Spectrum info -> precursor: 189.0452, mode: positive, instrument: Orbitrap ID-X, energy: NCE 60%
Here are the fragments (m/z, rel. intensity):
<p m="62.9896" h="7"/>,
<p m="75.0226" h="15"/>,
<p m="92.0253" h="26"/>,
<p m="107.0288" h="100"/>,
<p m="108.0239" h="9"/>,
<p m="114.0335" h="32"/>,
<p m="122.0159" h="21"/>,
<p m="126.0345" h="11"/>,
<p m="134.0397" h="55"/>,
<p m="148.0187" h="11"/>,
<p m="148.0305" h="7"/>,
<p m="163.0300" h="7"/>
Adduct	[M+H-H2O]+
Neutral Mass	206.0492
Precursor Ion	C10H6FN2O+
Fragments	122.0159 C7H3FO+; 107.0288 C7H4F+; 92.0253 C6H4O+; 75.0226 C6H3+
Formula	C10H7FN2O2
Rdbe	8
Groups	carboxylic acid, benzene ring, pyrazole, aryl fluoride
Smiles	O=C(O)c1c(F)cccc1-n1cccn1
Name	2-fluoro-6-(1H-pyrazol-1-yl)benzoic acid
